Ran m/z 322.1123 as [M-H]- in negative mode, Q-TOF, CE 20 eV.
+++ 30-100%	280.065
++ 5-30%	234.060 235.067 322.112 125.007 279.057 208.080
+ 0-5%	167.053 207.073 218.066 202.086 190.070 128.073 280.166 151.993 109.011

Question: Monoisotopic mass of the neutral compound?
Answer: 323.1191
Question: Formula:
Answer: C16H21NO4S
Question: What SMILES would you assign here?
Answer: CC(C)S(=O)c1ccc(C(=O)N2CCCCC2C(=O)O)cc1
Question: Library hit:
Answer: (2R)-1-[4-(propane-2-sulfinyl)benzoyl]piperidine-2-carboxylic acid
